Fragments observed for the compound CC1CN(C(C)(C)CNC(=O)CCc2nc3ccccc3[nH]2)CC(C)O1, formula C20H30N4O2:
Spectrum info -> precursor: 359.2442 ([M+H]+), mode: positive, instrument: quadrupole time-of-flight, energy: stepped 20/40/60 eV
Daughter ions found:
98.097|2;131.061|48;145.077|16;157.077|3;170.155|2;173.072|100;226.134|6;244.145|39;359.245|57
Collision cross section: 184.6
